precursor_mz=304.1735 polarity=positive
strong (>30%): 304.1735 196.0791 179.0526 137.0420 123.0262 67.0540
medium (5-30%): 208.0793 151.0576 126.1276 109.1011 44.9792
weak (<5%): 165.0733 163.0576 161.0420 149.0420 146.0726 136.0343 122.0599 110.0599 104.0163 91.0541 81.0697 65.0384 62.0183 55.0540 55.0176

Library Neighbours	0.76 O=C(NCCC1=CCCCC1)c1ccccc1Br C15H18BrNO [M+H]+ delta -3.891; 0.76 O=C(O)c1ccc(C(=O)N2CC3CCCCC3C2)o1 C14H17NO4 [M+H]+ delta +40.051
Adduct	[M+H]+
Formula	C18H25NOS
Groups	amide; thioether; benzene ring
Smiles	Cc1ccc(SCCC(=O)NCCC2=CCCCC2)cc1
Instrument	Orbitrap ID-X
Collision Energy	NCE 20/30/60 merged
